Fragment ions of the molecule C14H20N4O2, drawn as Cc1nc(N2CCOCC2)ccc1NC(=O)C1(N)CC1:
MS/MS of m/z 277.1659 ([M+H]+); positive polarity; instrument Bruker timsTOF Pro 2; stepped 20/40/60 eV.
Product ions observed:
• 277.168[1.00] C14H21N4O2+
• 220.109[0.43] C11H14N3O2+
• 176.083[0.40] C9H10N3O+
• 133.041[0.08] C7H5N2O+
• 105.045[0.07] C6H5N2+
• 174.067[0.06] C9H8N3O+
• 194.130[0.04] C10H16N3O+
• 148.088[0.04] C8H10N3+
CCS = 170.2
